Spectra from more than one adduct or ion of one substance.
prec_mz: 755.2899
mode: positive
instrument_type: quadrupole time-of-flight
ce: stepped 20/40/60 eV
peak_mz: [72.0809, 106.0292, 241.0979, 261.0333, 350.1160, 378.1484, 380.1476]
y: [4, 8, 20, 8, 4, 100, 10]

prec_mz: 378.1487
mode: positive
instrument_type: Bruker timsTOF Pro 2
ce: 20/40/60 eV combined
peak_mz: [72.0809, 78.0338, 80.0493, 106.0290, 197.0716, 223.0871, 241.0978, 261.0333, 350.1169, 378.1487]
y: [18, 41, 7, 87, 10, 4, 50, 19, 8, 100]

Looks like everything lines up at 377.1413 from 755.2899 as [2M+H]+; 377.1414 from 378.1487 as [M+H]+ neutral.
Formula	C18H23N3O4S
Fragments	from the [2M+H]+ precursor, 378.1484 C18H24N3O4S+; 241.0979 C14H13N2O2+; 106.0292 C6H4NO+; 72.0809 C4H10N+
Name	N-[3-(diethylsulfamoyl)-4-ethoxyphenyl]pyridine-3-carboxamide
Smiles	CCOc1ccc(NC(=O)c2cccnc2)cc1S(=O)(=O)N(CC)CC
